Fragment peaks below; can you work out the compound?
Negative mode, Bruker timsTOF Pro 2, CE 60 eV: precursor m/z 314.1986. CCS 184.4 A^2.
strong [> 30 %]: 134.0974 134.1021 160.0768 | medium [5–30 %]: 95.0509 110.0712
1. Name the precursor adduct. [M-H]-
2. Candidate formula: C17H25N5O
3. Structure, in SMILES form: Cc1cc(C)c(NC(=O)CN(C)Cc2nnc(C)n2C)c(C)c1
